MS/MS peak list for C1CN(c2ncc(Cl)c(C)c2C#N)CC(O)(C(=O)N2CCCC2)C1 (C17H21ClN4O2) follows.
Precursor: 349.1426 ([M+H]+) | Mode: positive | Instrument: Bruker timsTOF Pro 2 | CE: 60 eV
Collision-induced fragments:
72.0823 54 C4H10N+
98.0612 70 C5H8NO+
117.0458 80
118.0531 76 C7H6N2+
126.0110 72 C6H5ClN+
151.0066 154 C7H4ClN2+
153.0221 198 C7H6ClN2+
167.0374 44 C8H8ClN2+
170.0847 67 C11H10N2+
180.0330 999 C8H7ClN3+
194.0489 332 C9H9ClN3+
205.0536 72 C11H10ClN2+
206.0559 68
217.0409 50
232.0644 74 C12H11ClN3+
Collision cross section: 181.1
